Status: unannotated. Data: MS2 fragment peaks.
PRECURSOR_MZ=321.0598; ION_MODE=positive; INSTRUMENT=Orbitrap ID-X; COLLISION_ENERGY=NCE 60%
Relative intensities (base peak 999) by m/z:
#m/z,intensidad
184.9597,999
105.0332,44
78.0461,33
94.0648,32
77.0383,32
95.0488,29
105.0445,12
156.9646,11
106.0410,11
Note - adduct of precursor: [M+H]+. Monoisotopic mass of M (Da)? 320.0524. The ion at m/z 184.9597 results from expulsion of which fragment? C8H12N2. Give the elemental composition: C15H17BrN2O. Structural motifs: secondary amine; benzene ring; pyridine; aryl bromide. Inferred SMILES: CCOc1ccc(CNCc2cccnc2)cc1Br.
